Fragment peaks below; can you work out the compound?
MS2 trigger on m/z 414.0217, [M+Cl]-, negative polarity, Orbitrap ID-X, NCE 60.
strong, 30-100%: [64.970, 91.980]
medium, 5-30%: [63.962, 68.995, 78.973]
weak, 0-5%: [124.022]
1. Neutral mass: 379.0524
2. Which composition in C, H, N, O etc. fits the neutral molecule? C15H16F3NO3S2
3. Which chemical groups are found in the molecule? methoxy; sulfonamide; benzene ring; thiophene; trifluoromethyl
4. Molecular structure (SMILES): COC(CNS(=O)(=O)Cc1ccc(C(F)(F)F)cc1)c1ccsc1
